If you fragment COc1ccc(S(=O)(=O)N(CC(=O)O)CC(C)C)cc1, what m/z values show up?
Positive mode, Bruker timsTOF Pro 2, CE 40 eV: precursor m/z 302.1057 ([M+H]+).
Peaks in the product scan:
(77.0386,959) "C6H5+" / (79.0550,82) "C6H7+" / (86.0966,352) "C5H12N+" / (92.0261,437) "C6H4O+" / (107.0497,999) "C7H7O+" / (123.0446,462) / (171.0115,248) "C7H7O3S+"
Ion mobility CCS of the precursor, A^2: 161.9
